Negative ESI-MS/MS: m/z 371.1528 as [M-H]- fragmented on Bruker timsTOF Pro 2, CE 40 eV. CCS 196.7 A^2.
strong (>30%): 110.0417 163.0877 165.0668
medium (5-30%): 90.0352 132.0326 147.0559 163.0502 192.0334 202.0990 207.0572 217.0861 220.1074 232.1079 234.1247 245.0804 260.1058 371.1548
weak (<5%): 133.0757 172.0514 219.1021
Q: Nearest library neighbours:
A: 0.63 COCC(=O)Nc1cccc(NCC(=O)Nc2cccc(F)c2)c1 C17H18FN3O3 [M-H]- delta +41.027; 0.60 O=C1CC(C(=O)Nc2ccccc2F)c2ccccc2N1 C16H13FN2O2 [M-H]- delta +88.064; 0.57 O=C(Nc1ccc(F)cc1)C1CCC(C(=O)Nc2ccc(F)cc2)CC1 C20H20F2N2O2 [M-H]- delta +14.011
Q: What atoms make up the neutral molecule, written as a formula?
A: C19H21FN4O3
Q: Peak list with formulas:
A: 232.1079 C12H14N3O2-, 165.0668 C8H9N2O2-, 163.0877 C9H11N2O-, 147.0559 C8H7N2O-, 110.0417 C6H5FN-
Q: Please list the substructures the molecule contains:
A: amide, benzene ring, pyridine, morpholine, aryl fluoride
Q: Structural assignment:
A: CN(CC(=O)Nc1cccc(F)c1)C(=O)c1ccc(N2CCOCC2)nc1
